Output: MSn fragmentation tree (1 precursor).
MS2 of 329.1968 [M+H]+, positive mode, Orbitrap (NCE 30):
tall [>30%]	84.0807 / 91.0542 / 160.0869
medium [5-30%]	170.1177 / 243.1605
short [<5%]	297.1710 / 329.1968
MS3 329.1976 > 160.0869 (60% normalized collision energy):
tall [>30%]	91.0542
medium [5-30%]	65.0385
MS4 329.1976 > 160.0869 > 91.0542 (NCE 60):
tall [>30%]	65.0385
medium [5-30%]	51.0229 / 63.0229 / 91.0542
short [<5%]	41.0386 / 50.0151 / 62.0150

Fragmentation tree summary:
C18H25N4O2+ -(C9H15NO2)-> C9H10N3+ -(C2H3N3)-> C7H7+
FORMULA	C18H24N4O2
SMILES	COCCC(=O)N1CCCCC1c1nncn1Cc1ccccc1
NAME	1-[2-(4-BENZYL-4H-1,2,4-TRIAZOL-3-YL)PIPERIDIN-1-YL]-3-METHOXYPROPAN-1-ONE
